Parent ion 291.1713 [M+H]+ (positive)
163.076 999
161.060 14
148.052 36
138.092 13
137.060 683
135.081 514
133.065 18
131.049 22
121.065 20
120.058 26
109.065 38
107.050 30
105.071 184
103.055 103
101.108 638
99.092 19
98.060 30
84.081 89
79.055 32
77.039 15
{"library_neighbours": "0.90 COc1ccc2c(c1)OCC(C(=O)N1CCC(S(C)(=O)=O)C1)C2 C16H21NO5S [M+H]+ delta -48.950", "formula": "C16H22N2O3", "fragments": "163.076 C10H11O2+; 137.060 C8H9O2+; 101.108 C5H13N2+", "smiles": "N1CCN(C(=O)C2COc3cc(OC)ccc3C2)C(C)C1", "instrument": "Bruker timsTOF Pro 2", "collision_energy": "40 eV", "ccs": "167.7"}
